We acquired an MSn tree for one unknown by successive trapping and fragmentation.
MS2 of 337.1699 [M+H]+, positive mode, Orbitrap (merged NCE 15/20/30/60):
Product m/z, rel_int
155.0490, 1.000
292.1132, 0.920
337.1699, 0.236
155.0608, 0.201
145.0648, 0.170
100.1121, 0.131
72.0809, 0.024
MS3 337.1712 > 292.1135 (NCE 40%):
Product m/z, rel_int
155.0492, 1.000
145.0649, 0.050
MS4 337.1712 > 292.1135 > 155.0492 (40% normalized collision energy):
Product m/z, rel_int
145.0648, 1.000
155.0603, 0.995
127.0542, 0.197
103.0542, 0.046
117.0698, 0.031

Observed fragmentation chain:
C21H22FN2O+ -(C2H7N)-> C19H15FNO+ -(C8H8FN)-> C11H7O+
1. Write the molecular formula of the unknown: C21H21FN2O
2. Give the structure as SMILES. CN(C)C(CNC(=O)c1ccc2ccccc2c1)c1ccc(F)cc1
